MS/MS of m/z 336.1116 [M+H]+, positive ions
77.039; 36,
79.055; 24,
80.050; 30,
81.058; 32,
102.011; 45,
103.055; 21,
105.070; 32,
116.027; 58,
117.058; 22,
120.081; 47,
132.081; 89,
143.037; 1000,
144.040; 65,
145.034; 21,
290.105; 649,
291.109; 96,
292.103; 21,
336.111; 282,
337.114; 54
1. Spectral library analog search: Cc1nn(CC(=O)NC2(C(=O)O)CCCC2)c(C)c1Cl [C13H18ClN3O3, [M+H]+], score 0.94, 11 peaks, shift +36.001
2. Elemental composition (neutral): C16H18ClN3O3
3. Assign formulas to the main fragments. 290.105 C15H17ClN3O+, 143.037 C6H8ClN2+, 132.081 C9H10N+, 120.081 C8H10N+, 77.039 C6H5+
4. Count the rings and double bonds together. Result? 9
5. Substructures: carboxylic acid; amide; benzene ring; pyrazole; aryl chloride
6. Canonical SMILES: Cc1nn(CC(=O)NC(Cc2ccccc2)C(=O)O)c(C)c1Cl
7. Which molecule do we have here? (2R)-2-[2-(4-chloro-3,5-dimethyl-1H-pyrazol-1-yl)acetamido]-3-phenylpropanoic acid
8. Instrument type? Bruker timsTOF Pro 2
9. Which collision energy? stepped 20/40/60 eV
10. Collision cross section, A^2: 176.9
